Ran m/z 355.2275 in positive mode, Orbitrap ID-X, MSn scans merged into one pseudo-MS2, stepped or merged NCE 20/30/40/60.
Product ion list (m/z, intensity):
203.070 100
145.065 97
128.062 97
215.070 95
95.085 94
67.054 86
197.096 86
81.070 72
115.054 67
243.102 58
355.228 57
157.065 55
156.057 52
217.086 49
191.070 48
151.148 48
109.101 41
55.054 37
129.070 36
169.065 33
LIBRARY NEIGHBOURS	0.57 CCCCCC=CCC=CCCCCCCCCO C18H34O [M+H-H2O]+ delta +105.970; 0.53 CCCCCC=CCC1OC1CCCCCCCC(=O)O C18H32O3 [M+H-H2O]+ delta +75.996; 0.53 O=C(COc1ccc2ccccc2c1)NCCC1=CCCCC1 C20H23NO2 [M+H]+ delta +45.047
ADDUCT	[M+H-2H2O]+
CANDIDATE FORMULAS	C16H31F5N4O (-1.2 ppm), C23H34O5 (+1.9 ppm), C13H32F2N6O5 (+2.9 ppm), C21H39FOS2 (-3.3 ppm); 19 CHNOPSFCl formulas within 5 ppm
FORMULA	C23H34O5
PRECURSOR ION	C23H31O3+
FRAGMENTS	215.070 C13H11O3+; 203.070 C12H11O3+; 197.096 C14H13O+; 145.065 C10H9O+; 128.062 C10H8+; 95.085 C7H11+; 81.070 C6H9+; 67.054 C5H7+
GROUPS	carboxylic acid, alcohol, benzene ring
SMILES	CCCCCC(O)CCC1C(O)CC2Cc3c(cccc3OCC(=O)O)CC21
NAME	Treprostinil
